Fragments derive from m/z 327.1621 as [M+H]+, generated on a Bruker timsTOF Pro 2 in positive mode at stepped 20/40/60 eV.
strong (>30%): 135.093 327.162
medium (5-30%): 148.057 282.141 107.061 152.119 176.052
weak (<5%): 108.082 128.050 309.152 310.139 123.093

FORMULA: C18H19FN4O
RDBE: 11
GROUPS: amide; benzene ring; indole; pyrazole; aryl fluoride
SMILES: O=C(Cc1c[nH]c2cc(F)ccc12)NCc1[nH]nc2c1CCCC2
